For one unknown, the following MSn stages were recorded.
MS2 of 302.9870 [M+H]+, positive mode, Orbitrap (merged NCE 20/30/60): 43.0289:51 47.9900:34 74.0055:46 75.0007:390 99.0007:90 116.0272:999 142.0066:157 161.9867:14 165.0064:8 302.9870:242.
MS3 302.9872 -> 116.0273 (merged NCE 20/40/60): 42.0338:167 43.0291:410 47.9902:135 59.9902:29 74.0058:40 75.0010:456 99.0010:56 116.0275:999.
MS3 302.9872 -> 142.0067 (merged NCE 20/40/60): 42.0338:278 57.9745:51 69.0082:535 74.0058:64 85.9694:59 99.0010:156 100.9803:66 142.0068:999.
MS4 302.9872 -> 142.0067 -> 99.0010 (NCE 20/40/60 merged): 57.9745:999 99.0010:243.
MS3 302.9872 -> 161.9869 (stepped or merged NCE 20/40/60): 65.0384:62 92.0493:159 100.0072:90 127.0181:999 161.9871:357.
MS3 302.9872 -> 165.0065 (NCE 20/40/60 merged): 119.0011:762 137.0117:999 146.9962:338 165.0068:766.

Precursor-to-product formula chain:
C10H9Cl2N4OS+ -(C7H3Cl2NO)-> C3H6N3S+
C10H9Cl2N4OS+ -(C6H5Cl2N)-> C4H4N3OS+ -(CHNO)-> C3H3N2S+
C10H9Cl2N4OS+ -(C4H3N3OS)-> C6H6Cl2N+
Formula	C10H8Cl2N4OS
Smiles	Cc1nnc(NC(=O)Nc2ccc(Cl)c(Cl)c2)s1
